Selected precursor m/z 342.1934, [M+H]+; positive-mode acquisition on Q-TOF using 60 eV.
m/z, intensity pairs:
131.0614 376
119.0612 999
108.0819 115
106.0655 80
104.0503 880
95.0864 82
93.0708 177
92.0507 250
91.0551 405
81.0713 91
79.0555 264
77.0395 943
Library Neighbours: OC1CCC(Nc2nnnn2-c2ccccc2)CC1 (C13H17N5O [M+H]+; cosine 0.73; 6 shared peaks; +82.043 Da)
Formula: C18H23N5O2
Smiles: O=C(Cn1nnnc1-c1ccccc1)NCC1CCOC2(CCC2)C1
